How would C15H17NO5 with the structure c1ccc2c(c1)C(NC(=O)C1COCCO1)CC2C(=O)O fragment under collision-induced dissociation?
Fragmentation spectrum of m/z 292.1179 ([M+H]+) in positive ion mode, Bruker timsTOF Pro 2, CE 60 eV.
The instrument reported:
(77.0397 7)
(79.0553 7)
(87.0452 4)
(89.0396 2)
(91.0551 12)
(103.0550 7)
(105.0707 18)
(115.0549 100)
(117.0707 7)
(133.0654 13)
